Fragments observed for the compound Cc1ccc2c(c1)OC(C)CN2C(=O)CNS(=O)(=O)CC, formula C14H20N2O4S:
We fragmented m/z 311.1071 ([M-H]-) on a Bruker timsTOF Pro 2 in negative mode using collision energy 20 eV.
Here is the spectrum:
| m/z | rel. int. |
|---|---|
| 63.9631 | 3 |
| 93.0019 | 100 |
| 120.0122 | 8 |
| 121.0533 | 4 |
| 122.0610 | 15 |
| 148.0070 | 28 |
| 162.0924 | 69 |
| 190.0867 | 3 |
| 217.0986 | 57 |
| 219.1124 | 2 |
| 311.1082 | 31 |
Ion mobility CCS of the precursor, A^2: 172.1
